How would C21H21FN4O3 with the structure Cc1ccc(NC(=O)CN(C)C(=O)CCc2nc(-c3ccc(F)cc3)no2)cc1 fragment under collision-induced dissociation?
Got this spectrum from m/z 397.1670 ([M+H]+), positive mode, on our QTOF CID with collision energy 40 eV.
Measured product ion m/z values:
strong (>30%): 148.055 191.063 [C10H8FN2O+]
medium (5-30%): 137.051 [C7H6FN2+] 137.064 148.059 219.057 [C11H8FN2O2+]
weak (<5%): 126.055 [C6H8NO2+] 159.096 164.070 174.037 [C10H5FNO+] 192.070 [C10H9FN2O+] 219.066 220.065 [C11H9FN2O2+]
CCS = 190.5
